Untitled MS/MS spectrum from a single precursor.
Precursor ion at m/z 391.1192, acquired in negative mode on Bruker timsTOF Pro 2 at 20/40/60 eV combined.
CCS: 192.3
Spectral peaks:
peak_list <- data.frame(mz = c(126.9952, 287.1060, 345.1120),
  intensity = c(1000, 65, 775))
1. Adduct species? [M+HCOO]-
2. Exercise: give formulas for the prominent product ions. 345.1120 C17H18ClN4O2-; 126.9952 C6H4ClO-
3. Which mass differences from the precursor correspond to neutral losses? CH2O2 (formic acid from the adduct) to 345.1120
4. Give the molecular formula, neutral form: C17H19ClN4O2
5. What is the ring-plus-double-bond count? 10
6. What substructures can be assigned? amide; aniline nitrogen; benzene ring; pyrrolidine; aryl chloride
7. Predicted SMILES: O=C(COc1ccccc1Cl)NCC1CCCN1c1cccnn1
8. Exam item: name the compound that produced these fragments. 2-(2-chlorophenoxy)-N-{[1-(pyridazin-3-yl)pyrrolidin-2-yl]methyl}acetamide
